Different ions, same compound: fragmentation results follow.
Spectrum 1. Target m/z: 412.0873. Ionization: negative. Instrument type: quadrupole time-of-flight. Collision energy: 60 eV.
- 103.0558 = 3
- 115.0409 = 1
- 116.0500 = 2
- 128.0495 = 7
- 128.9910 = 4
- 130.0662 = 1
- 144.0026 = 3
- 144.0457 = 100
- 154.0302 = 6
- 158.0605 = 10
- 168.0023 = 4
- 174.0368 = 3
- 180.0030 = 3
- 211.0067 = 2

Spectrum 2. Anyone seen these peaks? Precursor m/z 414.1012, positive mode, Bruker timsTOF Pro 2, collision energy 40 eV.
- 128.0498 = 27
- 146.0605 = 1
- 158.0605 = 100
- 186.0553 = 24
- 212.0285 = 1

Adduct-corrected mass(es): 413.0946 from 412.0873 as [M-H]-; 413.0939 from 414.1012 as [M+H]+.
Which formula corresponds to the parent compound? C21H17ClFN3O3
Which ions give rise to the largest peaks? from the [M-H]- precursor, 158.0605 C10H8NO-; 154.0302 C10H4NO-; 144.0457 C9H6NO-; 128.9910 C6H3ClF-; 128.0495 C9H6N-
SMILES: O=C(Cn1ccc2ccccc2c1=O)NC1CC(=O)N(c2ccc(Cl)c(F)c2)C1
